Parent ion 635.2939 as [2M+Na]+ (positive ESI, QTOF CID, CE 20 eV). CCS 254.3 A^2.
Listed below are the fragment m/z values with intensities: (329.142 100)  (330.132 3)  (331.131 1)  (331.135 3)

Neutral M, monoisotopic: 306.1514
Molecular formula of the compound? C15H22N4OS
Major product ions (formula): 329.142 C15H22N4NaOS+
